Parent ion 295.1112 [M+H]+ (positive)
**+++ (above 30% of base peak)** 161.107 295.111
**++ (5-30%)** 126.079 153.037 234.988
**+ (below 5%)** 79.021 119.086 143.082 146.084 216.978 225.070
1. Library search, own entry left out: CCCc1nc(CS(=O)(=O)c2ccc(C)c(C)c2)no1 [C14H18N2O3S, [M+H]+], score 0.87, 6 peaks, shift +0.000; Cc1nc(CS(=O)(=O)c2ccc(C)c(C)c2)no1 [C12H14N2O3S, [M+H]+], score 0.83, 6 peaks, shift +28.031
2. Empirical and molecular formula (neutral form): C14H18N2O3S
3. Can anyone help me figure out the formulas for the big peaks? 225.070 C10H13N2O2S+, 153.037 C8H9OS+, 126.079 C6H10N2O+
4. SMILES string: Cc1ccc(S(=O)(=O)Cc2noc(C(C)C)n2)cc1C
5. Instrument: Orbitrap ID-X
6. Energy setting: NCE 20%
